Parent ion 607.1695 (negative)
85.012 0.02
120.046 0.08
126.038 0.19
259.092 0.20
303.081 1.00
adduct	[2M-H]-
neutral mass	304.0882
formula	C15H16N2O3S
fragments	303.081 C15H15N2O3S-; 259.092 C14H15N2OS-; 126.038 C6H8NS-
smiles	Cc1nc(C)c(CCNC(=O)c2cccc(C(=O)O)c2)s1
instrument	Bruker timsTOF Pro 2
collision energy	stepped 20/40/60 eV
ccs	241.5
